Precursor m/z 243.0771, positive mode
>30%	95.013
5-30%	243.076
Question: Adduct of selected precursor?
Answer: [M+H]+
Question: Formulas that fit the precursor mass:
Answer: C13H10N2O3 (+2.8 ppm), C11H12F2N2S (+3.7 ppm), C8H10F4N2O2 (+8.2 ppm); 22 CHNOPSFCl formulas within 10 ppm
Question: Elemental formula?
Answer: C13H10N2O3
Question: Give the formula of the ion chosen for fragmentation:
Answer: C13H11N2O3+
Question: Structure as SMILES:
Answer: COc1cccc(-c2noc(-c3ccoc3)n2)c1
Question: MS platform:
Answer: Bruker timsTOF Pro 2
Question: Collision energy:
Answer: 20 eV
Question: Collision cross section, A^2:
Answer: 151.8
